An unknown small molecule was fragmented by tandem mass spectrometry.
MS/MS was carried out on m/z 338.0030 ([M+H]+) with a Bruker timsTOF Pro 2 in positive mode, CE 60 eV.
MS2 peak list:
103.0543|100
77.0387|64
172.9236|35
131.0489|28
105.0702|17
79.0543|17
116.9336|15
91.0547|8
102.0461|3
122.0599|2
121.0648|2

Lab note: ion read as [M+H]+, so M = 338.0030 - 1.0073 = 336.9957 Da.
Elemental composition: C14H12BrNO4, +2.2 ppm, RDBE 9.
Candidate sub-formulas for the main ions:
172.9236 C5H2BrO2+, loss of C9H11NO2
131.0489 C9H7O+, loss of C5H6BrNO3
105.0702 C8H9+, loss of C6H4BrNO4
103.0543 C8H7+, loss of C6H6BrNO4
77.0387 C6H5+, loss of C8H8BrNO4; phenyl
Rough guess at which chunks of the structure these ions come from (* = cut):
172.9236 *C(=O)c1ccc(Br)o1
131.0489 *CCc1ccc(C(*)=O)cc1
105.0702 *CCc1ccc(*)cc1
103.0543 *CCc1ccc(*)cc1
These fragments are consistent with 4-{2-[(5-bromofuran-2-yl)formamido]ethyl}benzoic acid, C14H12BrNO4 (C(Cc1ccc(C(=O)O)cc1)NC(=O)c1ccc(Br)o1).
